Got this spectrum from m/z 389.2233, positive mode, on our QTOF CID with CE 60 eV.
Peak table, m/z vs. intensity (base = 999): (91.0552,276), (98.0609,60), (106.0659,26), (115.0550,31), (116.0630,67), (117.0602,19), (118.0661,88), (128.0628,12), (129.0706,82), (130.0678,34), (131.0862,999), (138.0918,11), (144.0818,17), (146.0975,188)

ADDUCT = [M+H]+
FORMULA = C25H28N2O2
SMILES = CC1(C(=O)N2CC(CCN3CCCC3=O)c3ccccc32)CCc2ccccc21
